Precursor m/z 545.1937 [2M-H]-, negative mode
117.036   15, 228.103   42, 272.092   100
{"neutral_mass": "273.1001", "formula": "C15H15NO4", "fragments": "272.092 C15H14NO4-, 228.103 C14H14NO2-, 117.036 C8H5O-", "smiles": "O=C(O)C1CCCN(C(=O)c2coc3ccccc23)C1", "instrument": "Bruker timsTOF Pro 2", "collision_energy": "40 eV", "ccs": "227.2"}
